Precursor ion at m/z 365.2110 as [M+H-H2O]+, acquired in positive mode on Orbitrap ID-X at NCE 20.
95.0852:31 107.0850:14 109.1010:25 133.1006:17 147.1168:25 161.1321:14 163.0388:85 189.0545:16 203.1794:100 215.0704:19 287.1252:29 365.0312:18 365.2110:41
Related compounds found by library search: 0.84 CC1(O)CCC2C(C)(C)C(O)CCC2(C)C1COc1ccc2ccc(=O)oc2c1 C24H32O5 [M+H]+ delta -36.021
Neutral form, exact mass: 382.2144
Give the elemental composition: C24H30O4
Which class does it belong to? Coumarins and derivatives
Biosynthetic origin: Shikimates and Phenylpropanoids > Coumarins
Which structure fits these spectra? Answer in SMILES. c1c(OCC2C(=C)CCC3C(C)(C)C(O)CCC23C)ccc2ccc(=O)oc12
Chemical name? Gummosin
Reference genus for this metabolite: Ferula
